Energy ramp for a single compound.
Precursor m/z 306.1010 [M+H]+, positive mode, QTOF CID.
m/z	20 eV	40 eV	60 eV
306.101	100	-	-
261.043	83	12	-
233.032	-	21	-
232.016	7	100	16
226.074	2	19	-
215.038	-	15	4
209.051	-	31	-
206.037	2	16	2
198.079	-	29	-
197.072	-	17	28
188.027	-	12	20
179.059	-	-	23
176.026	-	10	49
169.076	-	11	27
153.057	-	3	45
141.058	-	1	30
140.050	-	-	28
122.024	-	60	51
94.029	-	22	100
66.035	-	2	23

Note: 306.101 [C15H17ClN3O2+] is the top peak at low CE, replaced by 94.029 [C5H4NO+] once the energy is high.
{"fragments": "261.043 C13H10ClN2O2+, 232.016 C12H7ClNO2+, 215.038 C12H8ClN2+, 197.072 C12H9N2O+, 179.059 C12H7N2+, 169.076 C11H9N2+, 122.024 C6H4NO2+, 94.029 C5H4NO+", "formula": "C15H16ClN3O2", "name": "N-{4-chloro-3-[(dimethylamino)methyl]phenyl}-2-oxo-1,2-dihydropyridine-4-carboxamide", "smiles": "C(c1cc(NC(=O)c2cc[nH]c(=O)c2)ccc1Cl)N(C)C"}
